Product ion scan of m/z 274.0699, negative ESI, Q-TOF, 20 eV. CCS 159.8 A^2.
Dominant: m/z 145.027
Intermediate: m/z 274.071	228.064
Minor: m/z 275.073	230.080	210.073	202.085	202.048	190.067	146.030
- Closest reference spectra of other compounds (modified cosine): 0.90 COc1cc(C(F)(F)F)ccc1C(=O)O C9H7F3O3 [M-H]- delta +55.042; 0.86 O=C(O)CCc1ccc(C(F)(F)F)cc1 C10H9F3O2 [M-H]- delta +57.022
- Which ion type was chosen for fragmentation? [M-H]-
- Formulas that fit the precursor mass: C12H12F3NO3 (+0.9 ppm), C8H14N5O4P (-4.2 ppm), C9H14ClN5O3 (-4.9 ppm), C9H19ClFNO3S (+4.9 ppm), C11H18NO3PS (+9.7 ppm); 31 CHNOPSFCl formulas within 10 ppm
- Predicted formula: C12H12F3NO3
- Assign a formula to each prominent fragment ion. 230.080 C11H11F3NO-, 228.064 C11H9F3NO-, 210.073 C11H10F2NO-, 202.085 C10H11F3N-, 145.027 C7H4F3-
- What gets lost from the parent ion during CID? CO2 (carbon dioxide) to 230.080; CH2O2 (formic acid (or H2O + CO)) to 228.064
- Structural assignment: CC(C(=O)O)N(C)C(=O)c1ccc(C(F)(F)F)cc1
- Title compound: 2-{N-methyl-1-[4-(trifluoromethyl)phenyl]formamido}propanoic acid
